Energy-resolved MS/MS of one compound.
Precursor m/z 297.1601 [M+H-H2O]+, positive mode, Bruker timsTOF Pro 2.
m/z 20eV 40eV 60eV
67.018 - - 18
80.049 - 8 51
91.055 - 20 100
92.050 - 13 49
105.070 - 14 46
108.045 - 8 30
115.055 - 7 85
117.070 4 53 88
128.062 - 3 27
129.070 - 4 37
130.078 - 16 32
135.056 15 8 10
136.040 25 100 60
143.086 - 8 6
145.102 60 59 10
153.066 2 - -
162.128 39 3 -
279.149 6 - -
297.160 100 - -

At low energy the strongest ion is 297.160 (C18H21N2O2+), but at high energy 91.055 (C7H7+) outgrows it.
1. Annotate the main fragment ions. 162.128 C11H16N+, 145.102 C11H13+, 136.040 C7H6NO2+, 135.056 C7H7N2O+, 130.078 C10H10+, 129.070 C10H9+, 128.062 C10H8+, 117.070 C9H9+
2. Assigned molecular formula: C18H22N2O3
3. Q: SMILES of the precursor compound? c1c(C)noc1C(=O)N1CCC(Oc2ccc(C)c(C)c2)CC1
4. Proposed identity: 4-(3,4-dimethylphenoxy)-1-(3-methyl-1,2-oxazole-5-carbonyl)piperidine
